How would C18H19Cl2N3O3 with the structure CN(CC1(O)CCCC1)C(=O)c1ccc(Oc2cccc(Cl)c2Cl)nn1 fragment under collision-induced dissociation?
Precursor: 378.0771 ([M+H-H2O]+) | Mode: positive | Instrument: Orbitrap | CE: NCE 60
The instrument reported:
53.002 8 C3HO+
53.038 9 C4H5+
58.028 15 C2H4NO+
66.033 26 C4H4N+
79.054 61 C6H7+
81.069 100 C6H9+
126.994 6 C6H4ClO+
128.002 8
132.960 73 C5H3Cl2+
160.955 59 C6H3Cl2O+
162.971 15 C6H5Cl2O+
170.963 7
172.966 35
176.002 11
178.966 6
182.976 66
280.003 25 C12H8Cl2N3O+
